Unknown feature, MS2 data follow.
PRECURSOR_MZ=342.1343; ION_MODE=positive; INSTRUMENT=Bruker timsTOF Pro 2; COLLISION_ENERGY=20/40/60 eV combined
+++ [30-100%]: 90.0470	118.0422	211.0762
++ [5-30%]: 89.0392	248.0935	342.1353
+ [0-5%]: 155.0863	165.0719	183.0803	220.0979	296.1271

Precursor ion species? [M+H]+. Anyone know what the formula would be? C19H19NO5. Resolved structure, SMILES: O=C(O)C1CN(C(=O)c2ccc(COc3ccccc3)cc2)CCO1.
